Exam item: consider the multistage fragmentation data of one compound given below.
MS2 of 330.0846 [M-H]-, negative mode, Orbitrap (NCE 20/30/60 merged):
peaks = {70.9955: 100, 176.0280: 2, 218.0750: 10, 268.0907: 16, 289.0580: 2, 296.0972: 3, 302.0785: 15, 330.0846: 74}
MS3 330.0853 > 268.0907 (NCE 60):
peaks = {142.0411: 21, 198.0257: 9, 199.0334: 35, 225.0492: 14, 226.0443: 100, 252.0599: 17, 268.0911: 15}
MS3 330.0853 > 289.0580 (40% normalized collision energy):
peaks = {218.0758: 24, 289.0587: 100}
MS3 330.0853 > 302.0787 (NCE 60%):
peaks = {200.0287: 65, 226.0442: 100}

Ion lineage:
C15H16N5S2- -(H2N2S)-> C15H14N3S-
C15H16N5S2- -(C2H3N)-> C13H13N4S2-
C15H16N5S2- -(N2)-> C15H16N3S2-
Give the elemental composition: C15H17N5S2. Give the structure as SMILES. Cc1nnsc1CNc1ncnc2sc3c(c12)CCC(C)C3.
